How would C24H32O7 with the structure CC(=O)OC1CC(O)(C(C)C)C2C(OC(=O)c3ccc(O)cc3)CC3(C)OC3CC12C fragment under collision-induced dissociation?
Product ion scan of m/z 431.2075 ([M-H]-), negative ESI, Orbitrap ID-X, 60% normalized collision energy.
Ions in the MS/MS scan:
MZ: 59.0135,82.0057,83.0499,92.0264,93.0343,95.0135,108.0214,123.0085,136.0163,137.0241,149.0969,215.1432,233.1535,371.1845
norm. int.: 90,3,7,74,100,14,15,2,46,71,12,9,4,7
ann: C2H3O2-,-,C5H7O-,C6H4O-,C6H5O-,C5H3O2-,C6H4O2-,-,C7H4O3-,C7H5O3-,C10H13O-,C15H19O-,C15H21O2-,C22H27O5-
